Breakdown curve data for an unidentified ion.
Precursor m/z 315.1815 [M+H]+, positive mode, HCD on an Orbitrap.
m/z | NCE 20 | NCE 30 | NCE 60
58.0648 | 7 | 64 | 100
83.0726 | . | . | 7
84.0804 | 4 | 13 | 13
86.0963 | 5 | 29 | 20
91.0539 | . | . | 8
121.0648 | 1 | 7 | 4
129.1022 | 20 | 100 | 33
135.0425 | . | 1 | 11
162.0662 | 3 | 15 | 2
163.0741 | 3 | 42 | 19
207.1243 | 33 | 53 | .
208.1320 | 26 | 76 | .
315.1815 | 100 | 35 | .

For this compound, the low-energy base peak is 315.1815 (C17H23N4O2+) and the high-energy base peak is 58.0648 (C3H8N+).
- Deduce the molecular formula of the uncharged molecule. C17H22N4O2
- Which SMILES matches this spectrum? Cc1ccc(OCc2nc(C#N)c(NCCCN(C)C)o2)cc1
- So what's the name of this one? 5-{[3-(dimethylamino)propyl]amino}-2-[(4-methylphenoxy)methyl]-1,3-oxazole-4-carbonitrile
